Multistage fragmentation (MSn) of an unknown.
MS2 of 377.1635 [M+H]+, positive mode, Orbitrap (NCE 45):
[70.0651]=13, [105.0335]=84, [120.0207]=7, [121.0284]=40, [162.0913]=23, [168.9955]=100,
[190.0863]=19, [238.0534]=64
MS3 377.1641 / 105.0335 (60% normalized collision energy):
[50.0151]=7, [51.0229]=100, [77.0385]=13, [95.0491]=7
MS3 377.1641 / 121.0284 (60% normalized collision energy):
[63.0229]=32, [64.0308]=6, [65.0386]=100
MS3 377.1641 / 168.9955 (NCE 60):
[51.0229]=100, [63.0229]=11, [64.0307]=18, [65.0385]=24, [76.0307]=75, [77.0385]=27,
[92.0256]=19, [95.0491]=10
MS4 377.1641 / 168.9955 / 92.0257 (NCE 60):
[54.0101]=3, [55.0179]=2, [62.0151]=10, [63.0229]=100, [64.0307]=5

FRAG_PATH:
C18H25N4O3S+, minus C11H20N4O2S gives C7H5O+
C18H25N4O3S+, minus C11H20N4 gives C7H5O3S+
FORMULA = C18H24N4O3S
SMILES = Cn1cc(CCCNC(=O)c2cccc(S(=O)(=O)N3CCCC3)c2)cn1
